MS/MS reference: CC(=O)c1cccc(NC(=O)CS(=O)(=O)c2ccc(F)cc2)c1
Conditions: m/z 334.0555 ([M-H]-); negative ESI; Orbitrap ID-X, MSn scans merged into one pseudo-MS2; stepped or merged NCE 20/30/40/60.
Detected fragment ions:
+++ (30-100%): [63.9623 [O2S-], 78.9857 [CH3O2S-], 173.0074 [C7H6FO2S-], 198.9868 [C8H4FO3S-]]
++ (5-30%): [60.9752 [CHOS-], 111.0251, 334.0549 [C16H13FNO4S-]]
+ (0-5%): [59.9674 [COS-], 103.9573 [C2O3S-], 109.0459, 134.0607 [C8H8NO-], 157.9841 [C6H3FO2S-]]
